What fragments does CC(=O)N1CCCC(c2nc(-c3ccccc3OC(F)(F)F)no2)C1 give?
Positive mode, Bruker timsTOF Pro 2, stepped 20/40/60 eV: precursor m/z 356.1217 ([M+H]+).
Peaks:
ProductMz,int
84.082,30
94.066,3
112.077,50
126.092,12
154.087,17
297.085,7
314.112,21
356.122,100
Collision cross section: 169.4
